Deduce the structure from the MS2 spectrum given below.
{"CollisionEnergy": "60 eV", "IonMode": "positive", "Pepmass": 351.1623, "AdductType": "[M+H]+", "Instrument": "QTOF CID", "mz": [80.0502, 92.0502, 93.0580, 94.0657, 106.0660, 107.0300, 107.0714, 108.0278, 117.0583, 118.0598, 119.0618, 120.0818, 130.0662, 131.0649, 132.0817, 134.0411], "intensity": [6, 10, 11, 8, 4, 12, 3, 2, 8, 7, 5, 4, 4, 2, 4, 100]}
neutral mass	350.1543
precursor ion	C20H20FN4O+
fragments	134.0411 C8H5FN+; 107.0300 C7H4F+; 94.0657 C6H8N+
formula	C20H19FN4O
rdbe	13
groups	lactam; secondary amine; nitrile; benzene ring; pyridine; aryl fluoride
name	3-({[(2S,3R)-1-cyclopropyl-5-oxo-2-(pyridin-3-yl)pyrrolidin-3-yl]amino}methyl)-4-fluorobenzonitrile
smiles	N#Cc1ccc(F)c(CNC2CC(=O)N(C3CC3)C2c2cccnc2)c1
